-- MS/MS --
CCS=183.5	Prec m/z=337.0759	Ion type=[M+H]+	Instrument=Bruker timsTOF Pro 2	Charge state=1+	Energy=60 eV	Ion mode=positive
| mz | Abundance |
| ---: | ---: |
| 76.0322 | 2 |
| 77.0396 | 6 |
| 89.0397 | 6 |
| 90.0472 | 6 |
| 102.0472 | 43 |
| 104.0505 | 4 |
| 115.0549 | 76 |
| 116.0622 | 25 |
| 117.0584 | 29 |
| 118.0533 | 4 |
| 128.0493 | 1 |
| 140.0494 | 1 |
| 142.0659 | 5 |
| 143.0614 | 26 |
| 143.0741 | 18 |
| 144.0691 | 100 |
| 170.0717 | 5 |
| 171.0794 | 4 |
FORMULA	C17H12N4O2S
NAME	3-cyano-N-(6-phenylpyridazin-3-yl)benzene-1-sulfonamide
SMILES	n1nc(-c2ccccc2)ccc1NS(=O)(=O)c1cccc(C#N)c1
